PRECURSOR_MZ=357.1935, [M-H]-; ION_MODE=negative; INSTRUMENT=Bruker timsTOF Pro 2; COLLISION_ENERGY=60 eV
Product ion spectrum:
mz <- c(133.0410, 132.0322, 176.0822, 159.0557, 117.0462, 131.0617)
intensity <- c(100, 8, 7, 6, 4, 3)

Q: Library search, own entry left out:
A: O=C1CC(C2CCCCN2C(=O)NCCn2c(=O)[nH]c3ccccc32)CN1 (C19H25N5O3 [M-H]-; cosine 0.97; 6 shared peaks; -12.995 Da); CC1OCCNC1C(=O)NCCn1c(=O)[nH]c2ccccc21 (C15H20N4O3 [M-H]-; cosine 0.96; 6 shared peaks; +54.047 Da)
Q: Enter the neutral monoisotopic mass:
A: 358.2005
Q: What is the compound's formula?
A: C19H26N4O3
Q: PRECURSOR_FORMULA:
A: C19H25N4O3-
Q: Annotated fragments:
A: 176.0822 C9H10N3O-, 159.0557 C9H7N2O-, 133.0410 C7H5N2O-, 132.0322 C7H4N2O-, 117.0462 C7H5N2-
Q: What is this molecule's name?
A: 4-(cyclobutylmethyl)-N-[2-(2-oxo-2,3-dihydro-1H-1,3-benzodiazol-1-yl)ethyl]morpholine-3-carboxamide
Q: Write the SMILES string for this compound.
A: O=C(NCCn1c(=O)[nH]c2ccccc21)C1COCCN1CC1CCC1
